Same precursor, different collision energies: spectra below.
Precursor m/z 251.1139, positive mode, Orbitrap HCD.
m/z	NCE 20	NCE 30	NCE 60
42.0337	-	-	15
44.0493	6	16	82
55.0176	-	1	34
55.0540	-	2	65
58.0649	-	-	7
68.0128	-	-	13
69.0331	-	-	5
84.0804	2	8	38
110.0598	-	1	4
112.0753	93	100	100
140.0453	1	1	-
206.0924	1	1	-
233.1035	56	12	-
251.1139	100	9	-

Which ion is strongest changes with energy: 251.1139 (C11H15N4O3+) at the low end, 112.0753 (C6H10NO+) at the high end.
1. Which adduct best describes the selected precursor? [M+H]+
2. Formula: C11H14N4O3
3. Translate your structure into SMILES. CN1CCC(CNC(=O)c2cc(=O)[nH]cn2)C1=O
